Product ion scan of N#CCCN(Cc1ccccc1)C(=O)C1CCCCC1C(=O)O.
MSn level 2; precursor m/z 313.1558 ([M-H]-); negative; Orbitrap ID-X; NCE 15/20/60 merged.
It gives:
41.998:37[CNO-] 109.065:26[C7H9O-] 132.044:24[C8H6NO-] 160.039:48 213.078:28[C13H11NO2-] 214.123:467[C14H16NO-] 216.139:86[C14H18NO-] 242.118:340[C15H16NO2-] 260.128:999[C15H18NO3-] 313.155:136[C18H21N2O3-]
